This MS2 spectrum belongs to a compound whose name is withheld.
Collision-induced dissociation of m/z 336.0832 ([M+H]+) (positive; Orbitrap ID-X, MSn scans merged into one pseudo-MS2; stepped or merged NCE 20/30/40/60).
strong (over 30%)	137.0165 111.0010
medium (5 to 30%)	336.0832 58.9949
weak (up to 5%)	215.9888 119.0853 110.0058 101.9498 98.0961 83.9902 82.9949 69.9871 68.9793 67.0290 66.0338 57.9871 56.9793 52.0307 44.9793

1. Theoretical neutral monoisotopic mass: 335.0762
2. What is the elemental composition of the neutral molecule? C15H17N3O2S2
3. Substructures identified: sulfonamide, benzene ring, imidazole, thiazole
4. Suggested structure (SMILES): Cc1cc(C)c(S(=O)(=O)NCc2cn3ccsc3n2)c(C)c1
